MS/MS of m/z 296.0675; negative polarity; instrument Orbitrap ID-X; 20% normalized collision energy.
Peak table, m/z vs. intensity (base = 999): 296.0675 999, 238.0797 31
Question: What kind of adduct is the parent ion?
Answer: [M-H]-
Question: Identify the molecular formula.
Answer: C13H13F2N3OS
Question: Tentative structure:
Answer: CCCNc1c(F)cc(C(=O)Nc2nccs2)cc1F
Question: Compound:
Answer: 3,5-difluoro-4-(propylamino)-N-(1,3-thiazol-2-yl)benzamide
